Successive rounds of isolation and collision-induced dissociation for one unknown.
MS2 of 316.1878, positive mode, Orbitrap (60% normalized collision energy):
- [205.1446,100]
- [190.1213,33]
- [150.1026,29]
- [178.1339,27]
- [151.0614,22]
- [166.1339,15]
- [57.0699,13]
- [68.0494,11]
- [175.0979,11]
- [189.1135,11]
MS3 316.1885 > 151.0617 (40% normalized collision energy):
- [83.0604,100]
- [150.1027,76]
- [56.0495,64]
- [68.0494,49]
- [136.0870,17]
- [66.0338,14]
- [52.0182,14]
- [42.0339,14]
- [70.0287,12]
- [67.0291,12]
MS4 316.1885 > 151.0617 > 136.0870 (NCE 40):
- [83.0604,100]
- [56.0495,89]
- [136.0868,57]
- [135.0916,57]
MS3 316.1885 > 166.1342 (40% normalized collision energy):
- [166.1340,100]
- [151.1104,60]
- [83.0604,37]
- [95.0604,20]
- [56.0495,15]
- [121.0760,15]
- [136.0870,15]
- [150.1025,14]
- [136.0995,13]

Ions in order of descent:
C15H22N7O+ -(C9H15N3)-> C6H7N4O+
C15H22N7O+ -(C6H6N4O)-> C9H16N3+
- Name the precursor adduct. [M+H]+
- Best-fit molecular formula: C15H21N7O
- Structure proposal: c1(CN(C)c2ccnc(C(C)(C)C)n2)nnc2n1CCNC2=O
